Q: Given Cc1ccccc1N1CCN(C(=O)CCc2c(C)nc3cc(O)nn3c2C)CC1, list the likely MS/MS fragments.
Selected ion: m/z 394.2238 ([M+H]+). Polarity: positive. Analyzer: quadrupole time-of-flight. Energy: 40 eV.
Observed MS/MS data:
134.0970 20
148.0871 4
174.1156 5
175.1231 7
176.0822 100
177.1390 41
178.0620 4
178.0977 7
192.1137 4
218.0929 24
220.1086 29
394.2251 6
CCS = 204.1
